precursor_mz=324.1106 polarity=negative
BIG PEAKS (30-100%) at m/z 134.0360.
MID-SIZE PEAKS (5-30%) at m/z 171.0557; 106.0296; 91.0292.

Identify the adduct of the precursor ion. [M-H]-. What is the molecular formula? C16H15N5O3. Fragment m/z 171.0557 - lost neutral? C6H7N3O2. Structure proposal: NC(=O)c1ccccc1NC(=O)CCn1nc2ccccn2c1=O. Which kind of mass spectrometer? Bruker timsTOF Pro 2. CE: 60 eV. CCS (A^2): 175.4.
